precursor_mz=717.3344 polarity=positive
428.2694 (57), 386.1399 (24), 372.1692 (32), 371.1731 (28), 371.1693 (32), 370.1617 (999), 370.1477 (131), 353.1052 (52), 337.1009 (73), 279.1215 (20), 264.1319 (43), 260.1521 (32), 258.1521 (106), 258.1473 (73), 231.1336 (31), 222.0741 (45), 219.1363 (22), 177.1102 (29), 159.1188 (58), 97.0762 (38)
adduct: [2M+Na]+
formula: C19H25NO5
precursor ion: C38H50N2NaO10+
fragments: 370.1617 C19H25NNaO5+; 258.1473 C14H21NNaO2+; 222.0741 C9H13NNaO4+; 159.1188 C12H15+
rdbe: 8
groups: carboxylic acid, amide, methoxy, benzene ring
smiles: C1(CNC(=O)C2CC2C(=O)O)(c2cc(C)ccc2OC)CCOCC1
name: 2-({[4-(2-methoxy-5-methylphenyl)oxan-4-yl]methyl}carbamoyl)cyclopropane-1-carboxylic acid
instrument: Bruker timsTOF Pro 2
collision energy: 60 eV
ccs: 262.7
